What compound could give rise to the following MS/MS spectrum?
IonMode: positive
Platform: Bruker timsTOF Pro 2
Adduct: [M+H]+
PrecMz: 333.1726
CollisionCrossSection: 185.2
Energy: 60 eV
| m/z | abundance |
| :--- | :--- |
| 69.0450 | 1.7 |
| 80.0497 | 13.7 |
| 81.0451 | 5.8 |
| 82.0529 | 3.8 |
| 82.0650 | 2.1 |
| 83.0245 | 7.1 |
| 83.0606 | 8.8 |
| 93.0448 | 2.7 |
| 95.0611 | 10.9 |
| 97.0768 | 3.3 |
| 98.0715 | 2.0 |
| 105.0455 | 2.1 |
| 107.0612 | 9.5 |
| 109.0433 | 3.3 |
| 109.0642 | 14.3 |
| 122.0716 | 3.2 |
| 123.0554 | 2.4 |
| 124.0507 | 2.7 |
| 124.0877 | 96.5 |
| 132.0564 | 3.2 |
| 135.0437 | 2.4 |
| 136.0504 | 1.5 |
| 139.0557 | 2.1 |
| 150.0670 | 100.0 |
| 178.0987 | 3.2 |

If [M+H]+ is correct, the neutral compound is 333.1726 - 1.0073 = 332.1653 Da.
Accurate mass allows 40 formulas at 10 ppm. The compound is C17H21FN4O2 (+1.4 ppm, 9 rings plus double bonds).
Annotated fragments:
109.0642 C7H9O+, loss of C10H13FN4O
109.0433 C7H6F+, loss of C10H16N4O2; fluorobenzyl
83.0606 C4H7N2+, loss of C13H15FN2O2
82.0529 C4H6N2+, loss of C13H16FN2O2
81.0451 C4H5N2+, loss of C13H17FN2O2
Substructure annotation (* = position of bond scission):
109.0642 *c1cc(*)cc(OC)c1
109.0433 *Cc1cc(*)cc(F)c1
83.0606 *c1cc(*)n(C)n1
82.0529 *c1cc(*)n(C)n1
All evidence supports C17H21FN4O2 with the connectivity c1(CNC(=O)Nc2cc(C3CCC3)nn2C)cc(F)cc(OC)c1.
